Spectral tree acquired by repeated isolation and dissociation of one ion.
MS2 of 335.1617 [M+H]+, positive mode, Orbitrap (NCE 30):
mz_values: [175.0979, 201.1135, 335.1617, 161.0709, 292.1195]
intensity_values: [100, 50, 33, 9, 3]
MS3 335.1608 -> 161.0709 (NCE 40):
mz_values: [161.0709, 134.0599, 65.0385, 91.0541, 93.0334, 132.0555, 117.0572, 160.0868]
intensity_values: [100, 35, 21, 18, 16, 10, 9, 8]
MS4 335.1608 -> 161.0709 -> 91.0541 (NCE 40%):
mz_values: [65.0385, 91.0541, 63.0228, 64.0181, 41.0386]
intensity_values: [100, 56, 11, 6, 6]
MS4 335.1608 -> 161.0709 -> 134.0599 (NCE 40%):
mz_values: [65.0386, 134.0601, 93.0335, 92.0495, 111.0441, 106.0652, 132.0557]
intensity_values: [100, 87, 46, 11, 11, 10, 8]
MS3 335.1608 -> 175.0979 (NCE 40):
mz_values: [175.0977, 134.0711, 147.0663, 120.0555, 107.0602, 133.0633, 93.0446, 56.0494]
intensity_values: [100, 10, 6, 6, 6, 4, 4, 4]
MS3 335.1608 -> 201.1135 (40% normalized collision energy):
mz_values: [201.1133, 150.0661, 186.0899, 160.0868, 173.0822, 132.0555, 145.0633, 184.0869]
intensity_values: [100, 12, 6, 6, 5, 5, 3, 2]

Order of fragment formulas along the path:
C18H19N6O+ -(C9H10N4)-> C9H9N2O+ -(CHN)-> C8H8NO+
C18H19N6O+ -(C9H8N2O)-> C9H11N4+
C18H19N6O+ -(C7H6N2O)-> C11H13N4+
FORMULA	C18H18N6O
SMILES	Cc1cc2c(N3CCN(c4nc5ccccc5o4)CC3)nccn2n1
NAME	2-(4-{2-methylpyrazolo[1,5-a]pyrazin-4-yl}piperazin-1-yl)-1,3-benzoxazole
